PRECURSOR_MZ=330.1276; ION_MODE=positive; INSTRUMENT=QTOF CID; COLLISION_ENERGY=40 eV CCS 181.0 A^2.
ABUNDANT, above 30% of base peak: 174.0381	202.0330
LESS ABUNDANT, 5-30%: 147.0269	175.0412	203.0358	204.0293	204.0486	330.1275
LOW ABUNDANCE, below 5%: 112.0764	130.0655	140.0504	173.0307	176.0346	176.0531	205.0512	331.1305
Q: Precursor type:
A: [M+H]+
Q: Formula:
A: C17H19N3O2S
Q: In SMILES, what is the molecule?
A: n1c(-c2ccsc2)ccc(C(=O)N2CCC(C(N)=O)CC2)c1C
